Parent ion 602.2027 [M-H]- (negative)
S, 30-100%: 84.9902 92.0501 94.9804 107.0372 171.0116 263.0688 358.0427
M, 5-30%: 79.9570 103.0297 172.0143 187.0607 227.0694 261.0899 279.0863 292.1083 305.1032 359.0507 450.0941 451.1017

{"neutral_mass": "603.2093", "candidate_formulas": "C32H28F3N5O4 (+1.1 ppm), C23H43Cl2N5O5S2 (+2.8 ppm), C35H39ClNO2PS (-4.6 ppm); 328 CHNOPSFCl formulas within 5 ppm", "formula": "C32H28F3N5O4", "fragments": "305.1032 C17H13N4O2-, 292.1083 C17H14N3O2-, 103.0297 C6H3N2-, 92.0501 C6H6N-, 84.9902 CF3O-", "smiles": "c1cc(OC(F)(F)F)ccc1CC(=O)N(Cc1cccnc1)C(C)c1nc2ncccc2c(=O)n1-c1ccc(OCC)cc1", "instrument": "Orbitrap ID-X", "collision_energy": "NCE 60"}
